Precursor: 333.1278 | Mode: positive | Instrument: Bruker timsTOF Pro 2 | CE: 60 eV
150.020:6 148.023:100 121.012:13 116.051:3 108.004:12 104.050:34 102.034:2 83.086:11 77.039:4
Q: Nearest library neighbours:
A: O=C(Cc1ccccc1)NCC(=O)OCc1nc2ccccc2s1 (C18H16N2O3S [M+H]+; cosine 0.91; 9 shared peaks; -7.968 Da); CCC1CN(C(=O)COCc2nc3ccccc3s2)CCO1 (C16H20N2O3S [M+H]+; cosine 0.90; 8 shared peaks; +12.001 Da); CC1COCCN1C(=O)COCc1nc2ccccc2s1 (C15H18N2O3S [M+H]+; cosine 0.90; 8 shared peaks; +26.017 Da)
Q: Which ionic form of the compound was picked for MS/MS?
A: [M+H]+
Q: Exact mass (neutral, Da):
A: 332.1195
Q: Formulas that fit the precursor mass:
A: C15H14F2N6O (+2.4 ppm), C17H20N2O3S (+3.2 ppm), C20H16F4 (+5.1 ppm), C19H21ClO3 (+7.8 ppm); 74 CHNOPSFCl formulas within 10 ppm
Q: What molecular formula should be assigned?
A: C17H20N2O3S
Q: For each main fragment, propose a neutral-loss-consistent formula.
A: 148.023 C8H6NS+, 83.086 C6H11+, 77.039 C6H5+
Q: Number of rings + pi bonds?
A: 9
Q: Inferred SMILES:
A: O=C(CNC(=O)C1CCCCC1)OCc1nc2ccccc2s1
